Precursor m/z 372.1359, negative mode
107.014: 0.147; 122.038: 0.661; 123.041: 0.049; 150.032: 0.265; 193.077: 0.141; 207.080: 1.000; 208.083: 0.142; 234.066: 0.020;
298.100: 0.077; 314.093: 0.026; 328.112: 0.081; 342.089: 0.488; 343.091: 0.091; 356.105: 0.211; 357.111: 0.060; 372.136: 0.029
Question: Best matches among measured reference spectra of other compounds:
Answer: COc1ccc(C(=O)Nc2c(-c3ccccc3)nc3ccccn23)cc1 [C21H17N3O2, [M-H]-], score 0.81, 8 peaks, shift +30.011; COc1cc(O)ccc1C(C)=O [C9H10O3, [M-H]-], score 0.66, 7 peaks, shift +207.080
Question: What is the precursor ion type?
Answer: [M-H]-
Question: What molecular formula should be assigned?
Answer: C22H19N3O3
Question: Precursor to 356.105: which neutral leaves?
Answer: CH4
Question: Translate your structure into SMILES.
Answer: COc1ccc(C(=O)Nc2c(-c3ccccc3)nc3ccccn23)cc1OC
Question: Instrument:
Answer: Bruker timsTOF Pro 2
Question: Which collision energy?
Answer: 40 eV
Question: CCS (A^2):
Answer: 196.3
